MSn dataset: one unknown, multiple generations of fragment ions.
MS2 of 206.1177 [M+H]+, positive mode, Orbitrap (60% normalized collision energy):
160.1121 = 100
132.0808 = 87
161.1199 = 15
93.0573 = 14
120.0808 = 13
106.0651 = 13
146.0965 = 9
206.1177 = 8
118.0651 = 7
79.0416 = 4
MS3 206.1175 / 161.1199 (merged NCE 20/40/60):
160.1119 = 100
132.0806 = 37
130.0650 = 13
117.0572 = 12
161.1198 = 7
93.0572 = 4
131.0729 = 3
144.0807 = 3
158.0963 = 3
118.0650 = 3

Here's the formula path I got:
C12H16NO2+, minus CHO2 gives C11H15N+
Question: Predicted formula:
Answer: C12H15NO2
Question: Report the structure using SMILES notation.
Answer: C1CCCCC1(C(=O)O)c1cccnc1
